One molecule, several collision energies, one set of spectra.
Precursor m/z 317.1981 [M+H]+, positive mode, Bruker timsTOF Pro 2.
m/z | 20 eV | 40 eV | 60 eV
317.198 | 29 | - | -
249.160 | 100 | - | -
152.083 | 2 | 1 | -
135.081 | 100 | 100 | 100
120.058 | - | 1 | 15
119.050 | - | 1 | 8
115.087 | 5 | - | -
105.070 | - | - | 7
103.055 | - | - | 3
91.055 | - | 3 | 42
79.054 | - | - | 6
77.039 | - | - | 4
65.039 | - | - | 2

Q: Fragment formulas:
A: 249.160 C14H21N2O2+; 135.081 C9H11O+; 91.055 C7H7+
Q: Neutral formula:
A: C17H24N4O2
Q: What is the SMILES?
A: COc1ccc(CN(C)C(=O)NCCCn2ccnc2)cc1C
